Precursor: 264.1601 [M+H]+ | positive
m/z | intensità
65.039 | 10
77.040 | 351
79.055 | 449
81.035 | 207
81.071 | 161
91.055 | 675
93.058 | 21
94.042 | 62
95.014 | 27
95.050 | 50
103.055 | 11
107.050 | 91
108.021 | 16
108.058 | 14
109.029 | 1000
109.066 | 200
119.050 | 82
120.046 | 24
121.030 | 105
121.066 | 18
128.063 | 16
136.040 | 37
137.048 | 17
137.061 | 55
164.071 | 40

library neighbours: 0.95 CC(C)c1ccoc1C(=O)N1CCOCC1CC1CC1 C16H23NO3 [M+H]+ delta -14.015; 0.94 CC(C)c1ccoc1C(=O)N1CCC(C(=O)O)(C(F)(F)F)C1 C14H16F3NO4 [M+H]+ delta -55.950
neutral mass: 263.1521
formula: C15H21NO3
precursor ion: C15H22NO3+
rdbe: 6
smiles: C1CN(C(=O)c2occc2C(C)C)CC2(CC2)CO1
instrument: Bruker timsTOF Pro 2
collision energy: 60 eV
ccs: 159.8
